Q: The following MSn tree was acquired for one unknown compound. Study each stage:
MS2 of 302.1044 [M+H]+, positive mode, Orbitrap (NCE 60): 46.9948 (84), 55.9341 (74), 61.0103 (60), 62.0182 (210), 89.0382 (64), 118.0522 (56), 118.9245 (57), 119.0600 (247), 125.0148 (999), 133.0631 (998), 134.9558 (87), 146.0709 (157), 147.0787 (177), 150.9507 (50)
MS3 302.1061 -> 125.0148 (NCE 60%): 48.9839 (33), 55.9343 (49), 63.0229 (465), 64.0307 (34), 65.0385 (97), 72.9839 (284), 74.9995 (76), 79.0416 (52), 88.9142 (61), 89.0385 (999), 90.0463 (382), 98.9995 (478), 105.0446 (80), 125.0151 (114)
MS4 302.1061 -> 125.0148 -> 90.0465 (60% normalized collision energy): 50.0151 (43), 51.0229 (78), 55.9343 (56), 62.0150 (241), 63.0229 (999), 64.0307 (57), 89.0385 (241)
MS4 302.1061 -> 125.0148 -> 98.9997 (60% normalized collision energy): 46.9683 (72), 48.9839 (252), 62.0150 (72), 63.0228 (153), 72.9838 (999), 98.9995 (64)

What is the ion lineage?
C16H17ClN3O+ -(C9H11N3O)-> C7H6Cl+ -(Cl)-> C7H6+
C16H17ClN3O+ -(C9H11N3O)-> C7H6Cl+ -(C2H2)-> C5H4Cl+
Write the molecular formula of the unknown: C16H16ClN3O. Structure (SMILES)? C(O)CNc1nc2ccccc2n1Cc1cccc(Cl)c1.
